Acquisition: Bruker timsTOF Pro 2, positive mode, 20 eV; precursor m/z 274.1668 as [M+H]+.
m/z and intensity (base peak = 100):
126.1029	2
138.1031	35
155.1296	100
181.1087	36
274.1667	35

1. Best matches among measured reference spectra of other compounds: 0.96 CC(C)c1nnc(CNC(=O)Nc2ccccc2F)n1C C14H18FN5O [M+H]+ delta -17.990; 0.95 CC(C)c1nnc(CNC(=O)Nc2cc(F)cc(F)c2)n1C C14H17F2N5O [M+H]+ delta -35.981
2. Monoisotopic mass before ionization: 273.1590
3. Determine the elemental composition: C14H19N5O
4. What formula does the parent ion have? C14H20N5O+
5. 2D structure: CC(C)c1nnc(CNC(=O)Nc2ccccc2)n1C
